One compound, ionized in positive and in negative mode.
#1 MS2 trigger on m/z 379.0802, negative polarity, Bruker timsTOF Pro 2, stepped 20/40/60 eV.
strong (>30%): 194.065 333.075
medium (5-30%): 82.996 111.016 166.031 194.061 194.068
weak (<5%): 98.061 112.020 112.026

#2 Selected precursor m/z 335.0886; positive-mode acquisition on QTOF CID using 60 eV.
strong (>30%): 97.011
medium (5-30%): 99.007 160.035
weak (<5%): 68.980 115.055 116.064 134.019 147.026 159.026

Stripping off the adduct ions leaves 334.0820 from 379.0802 as [M+HCOO]-, 334.0813 from 335.0886 as [M+H]+.
{"formula": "C16H18N2O2S2", "fragments": "from the [M+HCOO]- precursor, 333.075 C16H17N2O2S2-, 194.065 C10H12NOS-, 111.016 C5H5NS-, 98.061 C5H8NO-, 82.996 C4H3S-", "smiles": "C(=O)(NCc1ccsc1)C1(C(=O)NCc2ccsc2)CCC1"}
